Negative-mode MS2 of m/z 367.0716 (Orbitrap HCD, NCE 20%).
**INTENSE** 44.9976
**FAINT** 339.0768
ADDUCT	[M+HCOO]-
FORMULA	C13H14N4O4S
PRECURSOR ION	C14H15N4O6S-
FRAGMENTS	44.9976 CHO2-
SMILES	c1cc(C(=O)OC)ccc1S(=O)(=O)N1CC(n2ccnn2)C1
